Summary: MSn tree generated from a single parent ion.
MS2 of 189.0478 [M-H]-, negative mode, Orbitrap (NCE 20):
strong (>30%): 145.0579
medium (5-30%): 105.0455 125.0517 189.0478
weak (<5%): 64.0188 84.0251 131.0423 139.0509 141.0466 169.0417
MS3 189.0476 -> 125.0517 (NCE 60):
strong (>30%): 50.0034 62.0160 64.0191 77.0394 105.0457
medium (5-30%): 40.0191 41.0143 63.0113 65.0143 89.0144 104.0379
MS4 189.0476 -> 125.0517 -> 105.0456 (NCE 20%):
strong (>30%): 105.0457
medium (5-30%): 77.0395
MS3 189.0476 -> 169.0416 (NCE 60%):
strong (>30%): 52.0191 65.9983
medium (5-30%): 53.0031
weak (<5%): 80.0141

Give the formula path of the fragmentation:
C7H7F2N2O2- -(CHFO2)-> C6H6FN2- -(FH)-> C6H5N2-
C7H7F2N2O2- -(FH)-> C7H6FN2O2-
Question: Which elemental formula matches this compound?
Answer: C7H8F2N2O2
Question: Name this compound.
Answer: 5-(difluoromethyl)-1,3-dimethyl-1H-pyrazole-4-carboxylic acid
Question: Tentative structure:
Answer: Cc1nn(C)c(C(F)F)c1C(=O)O
